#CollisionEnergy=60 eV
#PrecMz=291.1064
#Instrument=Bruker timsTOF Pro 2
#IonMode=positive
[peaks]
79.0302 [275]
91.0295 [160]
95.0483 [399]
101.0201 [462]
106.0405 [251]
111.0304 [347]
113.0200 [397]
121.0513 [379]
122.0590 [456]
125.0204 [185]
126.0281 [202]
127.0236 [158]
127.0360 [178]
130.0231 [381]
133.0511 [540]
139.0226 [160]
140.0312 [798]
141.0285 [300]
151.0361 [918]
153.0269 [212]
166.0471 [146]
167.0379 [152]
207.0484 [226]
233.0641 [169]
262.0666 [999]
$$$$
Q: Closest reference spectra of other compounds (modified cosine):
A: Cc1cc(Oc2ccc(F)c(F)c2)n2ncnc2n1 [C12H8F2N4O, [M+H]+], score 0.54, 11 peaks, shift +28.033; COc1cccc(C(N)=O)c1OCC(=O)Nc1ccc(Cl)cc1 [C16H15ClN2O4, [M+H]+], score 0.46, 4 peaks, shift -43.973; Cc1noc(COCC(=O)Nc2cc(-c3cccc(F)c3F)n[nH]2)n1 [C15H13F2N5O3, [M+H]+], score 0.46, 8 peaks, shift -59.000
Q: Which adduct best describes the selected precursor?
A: [M+H]+
Q: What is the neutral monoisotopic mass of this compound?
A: 290.0979
Q: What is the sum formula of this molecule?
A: C14H12F2N4O
Q: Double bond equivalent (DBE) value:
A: 10
Q: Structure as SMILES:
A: n1cnc2nc(CCC)cc(Oc3cc(F)ccc3F)n12
